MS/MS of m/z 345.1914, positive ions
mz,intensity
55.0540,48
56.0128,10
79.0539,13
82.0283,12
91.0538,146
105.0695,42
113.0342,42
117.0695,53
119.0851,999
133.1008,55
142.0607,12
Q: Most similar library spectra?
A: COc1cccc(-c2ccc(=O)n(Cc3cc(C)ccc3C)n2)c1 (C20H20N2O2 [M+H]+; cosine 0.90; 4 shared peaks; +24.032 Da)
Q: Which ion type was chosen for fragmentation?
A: [M+H]+
Q: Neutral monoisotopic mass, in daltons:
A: 344.1848
Q: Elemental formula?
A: C18H24N4O3
Q: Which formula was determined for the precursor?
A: C18H25N4O3+
Q: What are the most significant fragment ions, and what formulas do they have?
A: 133.1008 C10H13+, 119.0851 C9H11+, 91.0538 C7H7+
Q: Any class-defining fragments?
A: 91.0538 = benzyl/tropylium
Q: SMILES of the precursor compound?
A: CCc1ccc(C(NC(=O)N2CC3(C2)NC(=O)NC3=O)C(C)C)cc1
Q: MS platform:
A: Orbitrap ID-X
Q: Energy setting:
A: NCE 60
